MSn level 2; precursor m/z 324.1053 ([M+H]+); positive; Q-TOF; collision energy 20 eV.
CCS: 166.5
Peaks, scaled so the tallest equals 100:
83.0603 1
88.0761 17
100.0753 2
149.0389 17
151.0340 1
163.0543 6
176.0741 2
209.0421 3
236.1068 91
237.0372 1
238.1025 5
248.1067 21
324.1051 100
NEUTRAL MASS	323.0973
PRECURSOR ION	C11H22N3O4S2+
FRAGMENTS	248.1067 C9H18N3O3S+; 236.1068 C8H18N3O3S+; 163.0543 C5H11N2O2S+; 149.0389 C4H9N2O2S+; 88.0761 C4H10NO+
FORMULA	C11H21N3O4S2
RDBE	3
GROUPS	amide; sulfonamide; thioether; piperazine; morpholine
SMILES	CSCC(=O)N1CCN(S(=O)(=O)N2CCOCC2)CC1
NAME	2-(methylsulfanyl)-1-[4-(morpholine-4-sulfonyl)piperazin-1-yl]ethan-1-one
